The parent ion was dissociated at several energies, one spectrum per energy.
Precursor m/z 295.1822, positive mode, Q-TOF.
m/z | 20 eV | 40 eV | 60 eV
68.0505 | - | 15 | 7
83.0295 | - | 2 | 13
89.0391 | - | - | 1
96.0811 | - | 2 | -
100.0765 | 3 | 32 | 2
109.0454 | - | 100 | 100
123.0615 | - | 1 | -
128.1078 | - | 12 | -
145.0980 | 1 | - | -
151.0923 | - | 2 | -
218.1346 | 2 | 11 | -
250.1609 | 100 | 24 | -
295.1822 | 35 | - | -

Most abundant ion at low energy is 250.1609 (C15H21FNO+); at high energy it is 109.0454 (C7H6F+).
{"adduct": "[M+H]+", "formula": "C16H23FN2O2", "smiles": "COC1CC(C(N)=O)N(C(C)CCc2cccc(F)c2)C1", "name": "(2S,4S)-1-[4-(3-fluorophenyl)butan-2-yl]-4-methoxypyrrolidine-2-carboxamide"}
